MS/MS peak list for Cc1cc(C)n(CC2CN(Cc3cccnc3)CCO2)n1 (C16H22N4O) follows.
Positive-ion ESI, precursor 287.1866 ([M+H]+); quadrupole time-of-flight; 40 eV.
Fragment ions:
(92.050,678) (C6H6N+)
(94.066,246) (C6H8N+)
(97.077,97) (C5H9N2+)
(98.061,109) (C5H8NO+)
(109.077,132) (C6H9N2+)
(135.092,380) (C8H11N2+)
(153.103,1000) (C8H13N2O+)
(191.119,85) (C11H15N2O+)
CCS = 163.4
